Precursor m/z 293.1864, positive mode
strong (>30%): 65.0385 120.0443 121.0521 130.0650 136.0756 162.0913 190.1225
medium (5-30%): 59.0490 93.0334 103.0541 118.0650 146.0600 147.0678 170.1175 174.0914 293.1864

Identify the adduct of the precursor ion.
[M+H]+
Uncharged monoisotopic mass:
292.1787
Possible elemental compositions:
C16H24N2O3 (+1.5 ppm), C14H26F2N2S (+2.2 ppm), C11H25ClN6O (+4.4 ppm); 7 CHNOPSFCl formulas within 5 ppm
Formula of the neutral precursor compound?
C16H24N2O3
MS2 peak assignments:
190.1225 C12H16NO+; 174.0914 C11H12NO+; 162.0913 C10H12NO+; 136.0756 C8H10NO+; 130.0650 C9H8N+; 121.0521 C7H7NO+; 120.0443 C7H6NO+; 65.0385 C5H5+
Propose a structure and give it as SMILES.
c1cccc(N2CCC(NC(=O)C(C)OC)CC2)c1OC
Instrument:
Orbitrap ID-X, MSn scans merged into one pseudo-MS2
CE:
stepped or merged NCE 20/40/45/60
